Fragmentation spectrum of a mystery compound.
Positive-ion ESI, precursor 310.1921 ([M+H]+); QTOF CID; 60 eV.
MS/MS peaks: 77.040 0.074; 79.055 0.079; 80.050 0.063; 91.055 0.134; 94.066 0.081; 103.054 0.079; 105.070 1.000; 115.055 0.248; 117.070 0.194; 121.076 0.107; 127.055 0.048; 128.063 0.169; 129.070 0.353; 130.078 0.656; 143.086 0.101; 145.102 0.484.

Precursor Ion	C19H24N3O+
Formula	C19H23N3O
Rdbe	10
Groups	amide, benzene ring, pyrazole
Smiles	Cc1ccc2c(c1)C(NC(=O)C1CC1c1cnn(C)c1)CCC2
